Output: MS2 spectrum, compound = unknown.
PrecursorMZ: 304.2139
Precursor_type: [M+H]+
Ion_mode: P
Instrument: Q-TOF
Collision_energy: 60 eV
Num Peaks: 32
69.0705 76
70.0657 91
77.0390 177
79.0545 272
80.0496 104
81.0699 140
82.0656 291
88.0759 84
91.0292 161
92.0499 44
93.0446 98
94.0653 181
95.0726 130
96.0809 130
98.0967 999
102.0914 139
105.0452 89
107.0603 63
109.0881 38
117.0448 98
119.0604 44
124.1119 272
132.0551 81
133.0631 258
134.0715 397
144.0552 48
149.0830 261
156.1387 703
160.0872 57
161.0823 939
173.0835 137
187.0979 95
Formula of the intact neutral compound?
C16H25N5O
Give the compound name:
3-({[1-(2-methoxyethyl)piperidin-4-yl]methyl}amino)-5,6-dimethylpyridazine-4-carbonitrile
Structure, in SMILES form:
COCCN1CCC(CNc2nnc(C)c(C)c2C#N)CC1
